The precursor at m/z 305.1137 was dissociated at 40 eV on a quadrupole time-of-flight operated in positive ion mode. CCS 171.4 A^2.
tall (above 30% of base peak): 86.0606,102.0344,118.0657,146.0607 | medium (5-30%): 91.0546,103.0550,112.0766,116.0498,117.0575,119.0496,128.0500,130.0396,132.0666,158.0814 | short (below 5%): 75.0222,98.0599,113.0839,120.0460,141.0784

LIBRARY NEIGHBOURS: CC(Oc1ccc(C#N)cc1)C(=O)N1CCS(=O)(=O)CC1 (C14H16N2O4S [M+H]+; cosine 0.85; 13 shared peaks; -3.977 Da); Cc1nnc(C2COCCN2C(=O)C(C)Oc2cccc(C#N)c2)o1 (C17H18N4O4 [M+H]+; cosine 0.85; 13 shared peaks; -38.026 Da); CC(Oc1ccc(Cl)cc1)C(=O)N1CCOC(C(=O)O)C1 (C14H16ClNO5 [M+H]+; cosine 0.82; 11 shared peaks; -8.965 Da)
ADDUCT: [M+H]+
CANDIDATE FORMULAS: C15H16N2O5 (+1.7 ppm), C8H13F5N6O (-2.2 ppm), C13H18F2N2O2S (+2.4 ppm), C10H16F4N2O4 (+5.9 ppm), C13H15F3N2O3 (+9.7 ppm); 50 CHNOPSFCl formulas within 10 ppm
FORMULA: C15H16N2O5
PRECURSOR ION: C15H17N2O5+
FRAGMENTS: 146.0607 C9H8NO+; 118.0657 C8H8N+; 102.0344 C7H4N+; 91.0546 C7H7+; 86.0606 C4H8NO+
SMILES: CC(Oc1cccc(C#N)c1)C(=O)N1CCOCC1C(=O)O
